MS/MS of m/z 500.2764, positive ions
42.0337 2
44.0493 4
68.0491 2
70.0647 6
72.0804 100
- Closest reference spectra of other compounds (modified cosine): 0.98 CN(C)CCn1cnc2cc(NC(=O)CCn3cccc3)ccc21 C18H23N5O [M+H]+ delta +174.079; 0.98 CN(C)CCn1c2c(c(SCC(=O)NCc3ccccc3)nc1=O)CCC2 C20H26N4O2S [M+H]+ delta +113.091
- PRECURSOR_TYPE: [M+H]+
- So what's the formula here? C28H33N7O2
- Precursor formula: C28H34N7O2+
- Is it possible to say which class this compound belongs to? Indoles and derivatives / N-alkylindoles
- Contained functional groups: amide, methoxy, tertiary amine, aniline nitrogen, benzene ring, indole, pyrimidine
- Write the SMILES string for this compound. c12ccccc1c(-c1ccnc(Nc3cc(NC(=O)C=C)c(N(C)CCN(C)C)cc3OC)n1)cn2C
- Compound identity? osimertinib
- Which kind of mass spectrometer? Orbitrap ID-X
- CE: NCE 60%
